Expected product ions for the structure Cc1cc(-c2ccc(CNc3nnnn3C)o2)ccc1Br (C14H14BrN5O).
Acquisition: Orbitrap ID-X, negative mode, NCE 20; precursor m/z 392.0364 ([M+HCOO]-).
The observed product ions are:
42.0092 / 39; 44.9976 / 12; 346.0309 / 100 C14H13BrN5O-
